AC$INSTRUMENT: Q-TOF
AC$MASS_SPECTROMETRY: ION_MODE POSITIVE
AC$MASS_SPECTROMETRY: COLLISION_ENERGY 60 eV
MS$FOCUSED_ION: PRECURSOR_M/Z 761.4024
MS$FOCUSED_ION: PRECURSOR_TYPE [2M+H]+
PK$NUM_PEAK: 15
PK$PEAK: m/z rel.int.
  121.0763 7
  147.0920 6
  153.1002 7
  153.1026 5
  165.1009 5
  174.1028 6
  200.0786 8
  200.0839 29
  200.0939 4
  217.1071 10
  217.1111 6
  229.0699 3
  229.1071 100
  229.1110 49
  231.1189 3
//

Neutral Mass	380.1961
Formula	C20H24N6O2
Fragments	229.1071 C12H13N4O+, 217.1071 C11H13N4O+, 174.1028 C10H12N3+, 165.1009 C9H13N2O+, 153.1026 C8H13N2O+, 147.0920 C9H11N2+, 121.0763 C7H9N2+
Groups	amide, pyridine, pyrazole
Smiles	CCc1c(C(=O)NCC2CCCOC2c2cn[nH]c2)cnn1-c1ccccn1
